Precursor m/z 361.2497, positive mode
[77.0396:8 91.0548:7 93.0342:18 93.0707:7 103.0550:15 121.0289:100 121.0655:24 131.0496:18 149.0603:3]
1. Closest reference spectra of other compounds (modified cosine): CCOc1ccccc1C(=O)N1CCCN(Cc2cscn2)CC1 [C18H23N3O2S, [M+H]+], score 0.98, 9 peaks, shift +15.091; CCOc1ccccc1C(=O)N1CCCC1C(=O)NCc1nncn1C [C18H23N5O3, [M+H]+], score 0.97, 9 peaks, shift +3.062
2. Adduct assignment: [M+H]+
3. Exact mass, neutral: 360.2413
4. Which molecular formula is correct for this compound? C21H32N2O3
5. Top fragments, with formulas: 131.0496 C9H7O+, 121.0655 C8H9O+, 121.0289 C7H5O2+, 103.0550 C8H7+, 93.0707 C7H9+, 93.0342 C6H5O+, 91.0548 C7H7+, 77.0396 C6H5+
6. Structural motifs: amide; alcohol; tertiary amine; benzene ring; piperazine
7. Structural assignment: CCOc1ccccc1C(=O)N1CCN(CC(O)CC2CCCC2)CC1
8. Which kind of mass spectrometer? Bruker timsTOF Pro 2
9. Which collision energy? 60 eV
10. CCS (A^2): 196.5
